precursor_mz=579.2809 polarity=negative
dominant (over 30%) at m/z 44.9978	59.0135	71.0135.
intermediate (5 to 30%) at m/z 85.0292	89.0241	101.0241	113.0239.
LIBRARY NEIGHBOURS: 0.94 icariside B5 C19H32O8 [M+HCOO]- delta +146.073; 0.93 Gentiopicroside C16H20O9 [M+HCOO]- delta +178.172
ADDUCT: [M+HCOO]-
CANDIDATE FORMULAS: C29H42O9 (-0.3 ppm), C23H43FN6O3S2 (+0.9 ppm), C20H39ClF4N8O2 (+1.2 ppm), C23H38N10O3S (-4.1 ppm); 129 CHNOPSFCl formulas within 5 ppm
FORMULA: C29H42O9
CLASS: Steroids and steroid derivatives / Steroidal glycosides
GROUPS: lactone, alcohol, glycoside, steroid-type tetracycle
SMILES: CC12CCC(OC3OC(CO)C(O)C(O)C3O)CC1=CCC1C2CCC2(C)C(C3=CC(=O)OC3)CCC12O
INSTRUMENT: Orbitrap ID-X
COLLISION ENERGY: NCE 60
